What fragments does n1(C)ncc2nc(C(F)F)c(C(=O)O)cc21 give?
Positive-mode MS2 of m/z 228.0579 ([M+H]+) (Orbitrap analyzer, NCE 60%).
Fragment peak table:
strong (>30%): 64.018 105.044 150.066 [C7H8N3O+]
medium (5-30%): 78.033 79.041 82.028 117.032 [C6H3N3+] 132.055 [C7H6N3+] 160.062
weak (<5%): 81.044 92.036 178.061 [C8H8N3O2+]
